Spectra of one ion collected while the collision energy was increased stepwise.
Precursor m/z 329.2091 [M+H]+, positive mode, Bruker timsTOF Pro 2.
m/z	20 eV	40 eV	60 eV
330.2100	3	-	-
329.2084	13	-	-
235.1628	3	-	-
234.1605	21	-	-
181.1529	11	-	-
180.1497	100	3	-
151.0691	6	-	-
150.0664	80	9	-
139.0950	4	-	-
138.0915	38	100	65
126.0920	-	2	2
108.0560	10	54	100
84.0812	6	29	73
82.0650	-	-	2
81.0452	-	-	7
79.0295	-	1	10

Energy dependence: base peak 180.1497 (C10H18N3+) at low CE -> 108.0560 (C5H6N3+) at high CE.
Fragments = 234.1605 C13H20N3O+; 180.1497 C10H18N3+; 150.0664 C7H8N3O+; 138.0915 C8H12NO+; 108.0560 C5H6N3+; 84.0812 C5H10N+; 79.0295 C4H3N2+
Formula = C17H24N6O
Smiles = Cc1cc(C)n(CC2CCCN2C(=O)CCNc2ncccn2)n1
